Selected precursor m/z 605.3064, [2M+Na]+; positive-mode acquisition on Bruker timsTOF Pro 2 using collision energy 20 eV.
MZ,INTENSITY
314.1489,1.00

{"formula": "C15H21N3O3"}
